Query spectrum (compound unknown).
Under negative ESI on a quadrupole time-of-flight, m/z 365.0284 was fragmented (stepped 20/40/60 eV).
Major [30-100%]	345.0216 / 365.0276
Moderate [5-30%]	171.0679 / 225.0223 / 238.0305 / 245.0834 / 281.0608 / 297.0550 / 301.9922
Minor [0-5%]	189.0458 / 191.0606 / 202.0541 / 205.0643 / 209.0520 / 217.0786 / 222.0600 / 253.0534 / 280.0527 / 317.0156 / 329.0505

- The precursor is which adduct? [M-H]-
- Based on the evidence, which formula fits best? C15H12ClFN4O2S
- Output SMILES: Cc1nc(-c2cccc(NS(=O)(=O)c3c(F)cccc3Cl)c2)n[nH]1
